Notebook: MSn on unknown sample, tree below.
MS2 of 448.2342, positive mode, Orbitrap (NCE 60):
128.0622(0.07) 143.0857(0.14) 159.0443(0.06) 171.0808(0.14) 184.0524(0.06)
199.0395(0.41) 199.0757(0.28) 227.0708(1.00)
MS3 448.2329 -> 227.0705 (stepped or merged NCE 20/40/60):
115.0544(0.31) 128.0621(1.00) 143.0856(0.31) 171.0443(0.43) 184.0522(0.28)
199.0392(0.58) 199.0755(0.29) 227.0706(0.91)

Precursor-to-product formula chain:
C24H34NO7+ -(C10H23NO4)-> C14H11O3+
ADDUCT	[M+NH4]+
FORMULA	C24H30O7
CLASS	Coumarins and derivatives / Furanocoumarins
NP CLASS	Shikimates and Phenylpropanoids / Coumarins
NAME	Athamantin
SMILES	CC(C)CC(=O)OC1c2c(ccc3ccc(=O)oc23)OC1C(C)(C)OC(=O)CC(C)C
